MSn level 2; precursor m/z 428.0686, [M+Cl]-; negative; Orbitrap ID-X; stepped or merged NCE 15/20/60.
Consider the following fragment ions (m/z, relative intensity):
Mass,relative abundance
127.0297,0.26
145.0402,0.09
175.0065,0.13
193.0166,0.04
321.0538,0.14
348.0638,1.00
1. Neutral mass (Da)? 393.0993
2. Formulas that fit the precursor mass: C20H16ClN5O2 (-0.1 ppm), C10H16F5N7O2S (-3.7 ppm), C13H12F5N7O2 (+4.9 ppm), C11H24ClN3O8S (+4.9 ppm); 76 CHNOPSFCl formulas within 5 ppm
3. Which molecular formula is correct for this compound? C20H16ClN5O2
4. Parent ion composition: C20H16Cl2N5O2-
5. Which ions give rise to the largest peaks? 321.0538 C17H10ClN4O-, 175.0065 C9H4ClN2-, 127.0297 C8H3N2-
6. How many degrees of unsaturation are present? 15
7. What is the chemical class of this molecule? Benzenoids > Benzene and substituted derivatives > Benzonitriles
8. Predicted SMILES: Cc1c(NC(c2nnc(-c3ccc(C#N)cc3)o2)C(C)O)ccc(C#N)c1Cl
